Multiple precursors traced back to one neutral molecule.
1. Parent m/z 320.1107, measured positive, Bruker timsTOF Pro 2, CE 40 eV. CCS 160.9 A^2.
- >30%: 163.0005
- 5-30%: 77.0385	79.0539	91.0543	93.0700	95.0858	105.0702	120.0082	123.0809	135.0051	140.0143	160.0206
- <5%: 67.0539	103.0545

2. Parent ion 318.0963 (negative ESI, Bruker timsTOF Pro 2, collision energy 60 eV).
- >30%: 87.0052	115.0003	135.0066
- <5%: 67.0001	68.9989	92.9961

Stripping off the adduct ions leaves 319.1034 from 320.1107 as [M+H]+, 319.1036 from 318.0963 as [M-H]-.
State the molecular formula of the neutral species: C14H16F3NO4. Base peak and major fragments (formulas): from the [M-H]- precursor, 135.0066 C5H2F3O-; 115.0003 C5HF2O-; 87.0052 C4HF2-. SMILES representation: O=C(NC1CC(O)C12CCOCC2)c1ccoc1C(F)(F)F.
